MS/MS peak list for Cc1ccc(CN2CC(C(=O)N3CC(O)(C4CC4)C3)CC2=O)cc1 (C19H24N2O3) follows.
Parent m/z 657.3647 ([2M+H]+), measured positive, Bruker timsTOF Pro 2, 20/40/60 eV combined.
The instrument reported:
	105.070 (53)
	225.124 (4)
	237.124 (2)
	329.187 (100)
